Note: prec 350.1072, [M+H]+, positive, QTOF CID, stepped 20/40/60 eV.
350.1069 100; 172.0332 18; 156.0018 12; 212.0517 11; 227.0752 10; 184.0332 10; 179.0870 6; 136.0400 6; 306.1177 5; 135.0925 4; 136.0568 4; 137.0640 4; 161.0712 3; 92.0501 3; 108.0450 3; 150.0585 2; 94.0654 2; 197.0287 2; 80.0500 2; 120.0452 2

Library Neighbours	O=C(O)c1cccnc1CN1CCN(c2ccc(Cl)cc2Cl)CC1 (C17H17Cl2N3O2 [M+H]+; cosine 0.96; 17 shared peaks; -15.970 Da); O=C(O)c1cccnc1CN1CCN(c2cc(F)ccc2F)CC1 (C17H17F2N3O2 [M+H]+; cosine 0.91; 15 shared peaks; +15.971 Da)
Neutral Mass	349.0993
Formula	C17H17ClFN3O2
Smiles	O=C(O)c1cccnc1CN1CCN(c2ccc(F)cc2Cl)CC1
